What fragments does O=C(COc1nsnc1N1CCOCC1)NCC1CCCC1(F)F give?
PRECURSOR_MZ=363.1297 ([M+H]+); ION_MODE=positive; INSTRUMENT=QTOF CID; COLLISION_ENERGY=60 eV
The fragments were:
mz: [144.023,172.054,154.062,200.050,90.001,156.023,172.018,113.071,99.061,79.055,182.038,97.045]
intensity: [1.00,0.22,0.15,0.12,0.10,0.10,0.08,0.07,0.06,0.06,0.06,0.06]
